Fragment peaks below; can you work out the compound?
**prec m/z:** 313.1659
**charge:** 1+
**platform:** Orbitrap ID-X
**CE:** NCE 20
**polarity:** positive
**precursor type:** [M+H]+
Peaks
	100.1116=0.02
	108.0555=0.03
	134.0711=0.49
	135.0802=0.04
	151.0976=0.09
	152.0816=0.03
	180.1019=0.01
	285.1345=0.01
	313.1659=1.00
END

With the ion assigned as [M+H]+, the free molecule has mass 313.1659 - 1.0073 = 312.1586.
A 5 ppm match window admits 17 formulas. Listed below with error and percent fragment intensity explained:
C17H20N4O2 0.0 ppm, 100%
C10H20N10S -2.2 ppm, 90%
C14H21FN4O3 -3.7 ppm, 98%
C10H17FN10O +4.9 ppm, 97%
Formula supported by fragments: C17H20N4O2, 0.0 ppm, RDBE 10.
Product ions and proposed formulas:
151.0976 C7H11N4+, loss of C10H10O2
135.0802 C9H11O+, loss of C8H10N4O
134.0711 C7H8N3+, loss of C10H13NO2
Taken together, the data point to 2-(4-ethoxyphenyl)-N-[1-(pyrazin-2-yl)azetidin-3-yl]acetamide (C17H20N4O2; CCOc1ccc(CC(=O)NC2CN(c3cnccn3)C2)cc1).
